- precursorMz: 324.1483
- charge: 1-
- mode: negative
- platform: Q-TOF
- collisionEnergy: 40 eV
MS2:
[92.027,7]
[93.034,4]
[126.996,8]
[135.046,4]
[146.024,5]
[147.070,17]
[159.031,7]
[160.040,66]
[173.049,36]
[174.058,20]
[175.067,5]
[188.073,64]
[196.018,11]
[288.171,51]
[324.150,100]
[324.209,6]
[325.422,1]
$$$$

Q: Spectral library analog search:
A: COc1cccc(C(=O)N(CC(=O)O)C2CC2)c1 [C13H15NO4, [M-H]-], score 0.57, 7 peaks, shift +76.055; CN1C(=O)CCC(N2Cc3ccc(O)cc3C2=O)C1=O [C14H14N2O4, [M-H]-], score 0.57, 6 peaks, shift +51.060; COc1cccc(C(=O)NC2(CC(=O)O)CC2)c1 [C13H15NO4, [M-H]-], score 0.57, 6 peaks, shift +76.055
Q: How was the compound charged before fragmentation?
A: [M-H]-
Q: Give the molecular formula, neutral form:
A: C16H24ClN3O2
Q: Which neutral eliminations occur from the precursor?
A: ClH (hydrogen chloride) to 288.171
Q: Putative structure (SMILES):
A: CC(CCN1CCN(C)CC1)NC(=O)c1cc(O)ccc1Cl
